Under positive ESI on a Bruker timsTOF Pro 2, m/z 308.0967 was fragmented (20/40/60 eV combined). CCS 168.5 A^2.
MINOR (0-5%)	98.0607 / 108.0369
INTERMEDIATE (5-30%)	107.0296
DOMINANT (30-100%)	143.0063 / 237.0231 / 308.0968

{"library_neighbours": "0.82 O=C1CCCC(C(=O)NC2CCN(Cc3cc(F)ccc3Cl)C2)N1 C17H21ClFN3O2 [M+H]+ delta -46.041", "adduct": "[M+H]+", "formula": "C15H15ClFN3O", "fragments": "237.0231 C11H7ClFN2O+; 143.0063 C7H5ClF+; 108.0369 C7H5F+; 107.0296 C7H4F+; 98.0607 C5H8NO+", "rdbe": "9", "groups": "amide, benzene ring, pyrrolidine, pyrazole, aryl fluoride, aryl chloride", "smiles": "O=C(c1cnn(Cc2c(F)cccc2Cl)c1)N1CCCC1"}
